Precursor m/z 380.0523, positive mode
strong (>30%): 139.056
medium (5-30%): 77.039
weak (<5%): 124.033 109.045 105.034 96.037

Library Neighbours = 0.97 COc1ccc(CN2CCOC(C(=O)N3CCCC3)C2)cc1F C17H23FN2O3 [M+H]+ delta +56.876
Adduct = [M+H]+
Formula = C18H15ClFNO3S
Precursor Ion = C18H16ClFNO3S+
Diagnostic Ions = 77.039 = phenyl
Smiles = COc1ccc(CS(=O)Cc2coc(-c3ccccc3Cl)n2)cc1F
Instrument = Bruker timsTOF Pro 2
Collision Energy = 20/40/60 eV combined
Ccs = 170.5
